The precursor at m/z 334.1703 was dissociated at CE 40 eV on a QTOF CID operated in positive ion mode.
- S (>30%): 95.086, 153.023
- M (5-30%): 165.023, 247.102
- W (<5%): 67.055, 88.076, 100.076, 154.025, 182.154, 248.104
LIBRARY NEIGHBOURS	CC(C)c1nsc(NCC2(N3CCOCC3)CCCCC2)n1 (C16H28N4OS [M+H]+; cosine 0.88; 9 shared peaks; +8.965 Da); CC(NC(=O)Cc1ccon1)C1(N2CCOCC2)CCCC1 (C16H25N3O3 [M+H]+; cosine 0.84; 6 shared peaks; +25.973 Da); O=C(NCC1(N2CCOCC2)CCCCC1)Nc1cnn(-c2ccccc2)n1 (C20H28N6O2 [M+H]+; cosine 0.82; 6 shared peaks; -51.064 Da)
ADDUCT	[M+H]+
CANDIDATE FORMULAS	C11H26F2N3O4P (+0.4 ppm), C17H29Cl2NO (+1.2 ppm), C16H29ClNO2P (+1.7 ppm), C16H23N5OS (+2.1 ppm), C15H25ClFN3O2 (+3.3 ppm); 33 CHNOPSFCl formulas within 10 ppm
FORMULA	C16H23N5OS
FRAGMENTS	247.102 C12H15N4S+; 165.023 C6H5N4S+; 153.023 C5H5N4S+; 95.086 C7H11+; 88.076 C4H10NO+
GROUPS	tertiary amine; morpholine; thiazole; pyrimidine
SMILES	c1nc(NCC2CCCCC2N2CCOCC2)c2ncsc2n1
